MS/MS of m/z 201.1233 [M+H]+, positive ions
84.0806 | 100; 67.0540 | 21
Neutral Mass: 200.1161
Candidate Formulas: C9H16N2O3 (-0.3 ppm)
Formula: C9H16N2O3
Fragments: 84.0806 C5H10N+, 67.0540 C5H7+
Smiles: CCNC(=O)NC1(C(=O)O)CCCC1
Instrument: Orbitrap ID-X
Collision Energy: NCE 60%
